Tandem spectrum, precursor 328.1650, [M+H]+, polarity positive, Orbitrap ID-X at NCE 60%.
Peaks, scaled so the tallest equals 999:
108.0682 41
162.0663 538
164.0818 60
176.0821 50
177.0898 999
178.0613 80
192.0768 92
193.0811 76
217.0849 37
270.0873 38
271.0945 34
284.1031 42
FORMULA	C18H21N3O3
SMILES	CCCOc1cccc(Oc2cc3c(cc2N)n(C)c(=O)n3C)c1
